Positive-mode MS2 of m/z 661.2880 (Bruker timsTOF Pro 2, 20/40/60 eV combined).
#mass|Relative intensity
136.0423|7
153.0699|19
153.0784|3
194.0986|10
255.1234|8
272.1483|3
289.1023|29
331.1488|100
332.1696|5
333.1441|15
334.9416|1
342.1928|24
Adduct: [2M+H]+
Formula: C15H23FN2O3S
Smiles: CC(C)N(CCCNC(=O)Cc1ccc(F)cc1)S(C)(=O)=O
